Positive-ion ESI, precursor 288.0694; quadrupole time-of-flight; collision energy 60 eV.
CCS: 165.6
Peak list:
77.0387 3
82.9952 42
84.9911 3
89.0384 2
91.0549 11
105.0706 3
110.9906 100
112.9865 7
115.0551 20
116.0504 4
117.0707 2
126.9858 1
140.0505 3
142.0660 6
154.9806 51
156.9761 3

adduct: [M+H]+
neutral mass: 287.0616
precursor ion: C15H14NO3S+
fragments: 154.9806 C6H3O3S+, 110.9906 C5H3OS+, 82.9952 C4H3S+
diagnostic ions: 91.0549 = benzyl/tropylium; 77.0387 = phenyl
formula: C15H13NO3S
rdbe: 10
groups: carboxylic acid, amide, benzene ring, thiophene
smiles: O=C(O)c1ccc(C(=O)N2CCc3ccccc3C2)s1
